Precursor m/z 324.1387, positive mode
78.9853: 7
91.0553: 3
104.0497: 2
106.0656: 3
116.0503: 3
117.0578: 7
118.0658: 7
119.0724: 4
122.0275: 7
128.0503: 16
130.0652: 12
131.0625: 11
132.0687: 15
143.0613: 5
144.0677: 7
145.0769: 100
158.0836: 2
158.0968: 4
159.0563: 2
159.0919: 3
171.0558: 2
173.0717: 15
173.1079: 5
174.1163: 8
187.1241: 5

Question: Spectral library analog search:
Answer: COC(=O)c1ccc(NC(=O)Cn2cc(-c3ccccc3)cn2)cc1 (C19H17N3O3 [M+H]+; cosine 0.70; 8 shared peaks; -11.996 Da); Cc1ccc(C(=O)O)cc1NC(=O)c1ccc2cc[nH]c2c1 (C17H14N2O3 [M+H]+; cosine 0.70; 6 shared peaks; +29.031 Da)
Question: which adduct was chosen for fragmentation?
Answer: [M+H]+
Question: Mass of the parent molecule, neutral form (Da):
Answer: 323.1304
Question: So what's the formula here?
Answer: C15H21N3O3S
Question: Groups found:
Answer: amide, sulfonamide, benzene ring, indole
Question: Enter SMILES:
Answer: CCCn1ccc2ccc(NC(=O)CN(C)S(C)(=O)=O)cc21
Question: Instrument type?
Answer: Bruker timsTOF Pro 2
Question: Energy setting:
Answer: 60 eV
Question: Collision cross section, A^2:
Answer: 178.2
